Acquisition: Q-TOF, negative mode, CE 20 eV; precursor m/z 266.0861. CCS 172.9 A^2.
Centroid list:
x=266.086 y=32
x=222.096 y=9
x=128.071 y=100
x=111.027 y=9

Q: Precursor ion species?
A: [M-H]-
Q: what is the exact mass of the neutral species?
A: 267.0929
Q: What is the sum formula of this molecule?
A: C13H17NO3S
Q: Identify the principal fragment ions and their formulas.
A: 222.096 C12H16NOS-, 128.071 C6H10NO2-, 111.027 C6H7S-
Q: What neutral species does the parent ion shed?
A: CO2 (carbon dioxide) to 222.096
Q: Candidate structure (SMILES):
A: CC(C(=O)N1CCCC(C(=O)O)C1)c1cccs1
